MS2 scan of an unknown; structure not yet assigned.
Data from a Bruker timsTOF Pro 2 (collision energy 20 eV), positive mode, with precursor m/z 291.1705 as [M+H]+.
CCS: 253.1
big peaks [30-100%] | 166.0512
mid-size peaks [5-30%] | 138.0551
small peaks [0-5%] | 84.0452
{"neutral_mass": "290.1630", "precursor_ion": "C16H23N2O3+", "fragments": "166.0512 C8H8NO3+, 138.0551 C7H8NO2+", "formula": "C16H22N2O3", "rdbe": "7", "groups": "amide, pyridine", "smiles": "c1(O)cc(C)n(CC(=O)NCC2(C3CC3)CCC2)c(=O)c1"}
